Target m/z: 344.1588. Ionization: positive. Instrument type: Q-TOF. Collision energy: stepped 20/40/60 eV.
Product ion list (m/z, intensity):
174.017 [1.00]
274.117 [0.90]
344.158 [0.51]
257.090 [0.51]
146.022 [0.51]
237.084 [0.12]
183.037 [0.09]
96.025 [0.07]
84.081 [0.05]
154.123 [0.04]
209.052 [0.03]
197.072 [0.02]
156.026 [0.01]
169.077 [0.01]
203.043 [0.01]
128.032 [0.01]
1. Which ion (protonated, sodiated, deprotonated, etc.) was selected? [M+H]+
2. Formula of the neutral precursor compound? C16H20F3N3O2
3. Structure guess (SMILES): CC(C)C(=O)NC1CCCN(C(=O)c2cccnc2C(F)(F)F)C1
